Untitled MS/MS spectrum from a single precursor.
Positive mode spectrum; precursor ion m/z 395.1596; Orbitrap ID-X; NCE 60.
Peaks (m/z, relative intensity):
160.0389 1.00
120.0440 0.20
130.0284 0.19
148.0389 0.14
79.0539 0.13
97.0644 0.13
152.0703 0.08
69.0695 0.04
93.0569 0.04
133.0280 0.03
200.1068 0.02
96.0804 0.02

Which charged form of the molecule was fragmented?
[M+H]+
Chemical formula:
C22H22N2O5
Please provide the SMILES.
c1cc(NC(=O)CCCCCN2C(=O)c3ccccc3C2=O)ccc1C(=O)OC
